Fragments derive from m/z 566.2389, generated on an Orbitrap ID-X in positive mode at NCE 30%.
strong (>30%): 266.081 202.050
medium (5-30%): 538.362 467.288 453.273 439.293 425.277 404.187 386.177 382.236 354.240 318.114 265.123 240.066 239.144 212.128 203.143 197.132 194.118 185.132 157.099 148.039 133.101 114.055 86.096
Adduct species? [M+H-H2O]+. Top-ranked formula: C31H37NO10. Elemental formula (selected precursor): C31H36NO9+. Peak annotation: 404.187 C25H26NO4+, 354.240 C20H34O5+, 266.081 C16H12NO3+, 240.066 C14H10NO3+, 202.050 C11H8NO3+. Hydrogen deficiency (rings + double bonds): 14.
